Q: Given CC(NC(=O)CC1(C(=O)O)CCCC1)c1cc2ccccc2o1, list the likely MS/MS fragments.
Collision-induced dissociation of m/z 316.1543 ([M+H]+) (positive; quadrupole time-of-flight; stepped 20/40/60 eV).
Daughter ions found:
dominant [above 30% of base peak]:
145.0658 [C10H9O+]
intermediate [5-30%]:
91.0548 [C7H7+]	115.0545 [C9H7+]	117.0705 [C9H9+]
minor [below 5%]:
126.0918 [C7H12NO+]	127.0547 [C10H7+]	154.0867 [C8H12NO2+]
Collision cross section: 175.9
